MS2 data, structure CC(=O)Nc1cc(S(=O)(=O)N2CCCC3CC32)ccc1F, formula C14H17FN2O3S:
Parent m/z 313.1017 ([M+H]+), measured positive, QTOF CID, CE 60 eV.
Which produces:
small peaks, ≤ 5 %: 77.0392. mid-size peaks, 5–30 %: 110.0406 [C6H5FN+], 90.0347, 80.0502, 81.0580 [C5H7N+], 83.0299. big peaks, > 30 %: 82.0658 [C5H8N+], 96.0816 [C6H10N+].
